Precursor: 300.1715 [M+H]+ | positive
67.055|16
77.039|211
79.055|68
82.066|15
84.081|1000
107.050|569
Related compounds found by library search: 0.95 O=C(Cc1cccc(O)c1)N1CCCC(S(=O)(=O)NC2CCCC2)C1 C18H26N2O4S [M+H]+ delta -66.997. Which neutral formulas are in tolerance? C12H24F3N3S (-0.3 ppm), C17H21N3O2 (+2.8 ppm), C9H25N5O4S (+5.0 ppm); 21 CHNOPSFCl formulas within 10 ppm. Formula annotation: C17H21N3O2. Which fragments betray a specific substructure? 84.081 = tetrahydropyridinium (piperidine type), 77.039 = phenyl. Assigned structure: Cc1cnn(C2CCCN(C(=O)Cc3cccc(O)c3)C2)c1. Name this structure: 2-(3-hydroxyphenyl)-1-[3-(4-methyl-1H-pyrazol-1-yl)piperidin-1-yl]ethan-1-one. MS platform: Bruker timsTOF Pro 2. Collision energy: 60 eV. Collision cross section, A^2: 164.7.
